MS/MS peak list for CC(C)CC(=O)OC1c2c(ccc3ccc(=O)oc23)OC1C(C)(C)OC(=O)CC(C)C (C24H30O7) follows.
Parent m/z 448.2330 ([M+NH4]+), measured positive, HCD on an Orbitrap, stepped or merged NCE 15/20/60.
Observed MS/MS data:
227.071/100% = C14H11O3+
199.076/10% = C13H11O2+
199.039/15% = C12H7O3+
184.052/2% = C12H8O2+
171.081/5% = C12H11O+
159.044/2% = C10H7O2+
143.086/5%
128.062/3%
